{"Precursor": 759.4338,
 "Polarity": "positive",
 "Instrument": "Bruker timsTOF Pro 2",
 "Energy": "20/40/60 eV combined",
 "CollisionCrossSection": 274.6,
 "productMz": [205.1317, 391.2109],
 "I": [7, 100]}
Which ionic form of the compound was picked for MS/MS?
[2M+Na]+
neutral_monoisotopic_mass:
368.2212
Which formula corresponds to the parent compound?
C21H28N4O2
Annotate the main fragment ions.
391.2109 C21H28N4NaO2+, 205.1317 C10H18N2NaO+
Assigned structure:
C(=O)(NCCc1ccc2[nH]ccc2c1)N1CCCCC1CN1CCCC1=O
